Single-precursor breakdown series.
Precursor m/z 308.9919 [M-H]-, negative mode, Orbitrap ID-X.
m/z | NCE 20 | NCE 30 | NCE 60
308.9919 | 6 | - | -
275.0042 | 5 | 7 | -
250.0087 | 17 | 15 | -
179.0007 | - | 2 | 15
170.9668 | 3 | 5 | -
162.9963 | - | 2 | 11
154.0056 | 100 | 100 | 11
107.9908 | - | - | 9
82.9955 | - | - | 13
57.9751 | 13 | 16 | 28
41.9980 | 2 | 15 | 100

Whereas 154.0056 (C7H5ClNO-) is the most intense fragment under gentle conditions, 41.9980 (CNO-) prevails under harsh ones.
1. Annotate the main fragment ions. 154.0056 C7H5ClNO-, 82.9955 C4H3S-, 57.9751 CNS-, 41.9980 CNO-
2. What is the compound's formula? C13H11ClN2OS2
3. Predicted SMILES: O=C(NC(=S)NCc1cccs1)c1ccc(Cl)cc1
